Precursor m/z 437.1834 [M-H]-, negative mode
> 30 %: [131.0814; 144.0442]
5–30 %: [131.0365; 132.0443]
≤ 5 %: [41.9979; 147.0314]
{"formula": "C23H26N4O5", "fragments": "41.9979 CNO-", "diagnostic_ions": "41.9979 = cyanate", "rdbe": "13", "smiles": "NC(=O)NCCCC(NC(=O)Cn1ccc2cc(OCc3ccccc3)ccc21)C(=O)O", "name": "EiM08-11065", "instrument": "Orbitrap ID-X", "collision_energy": "NCE 60"}
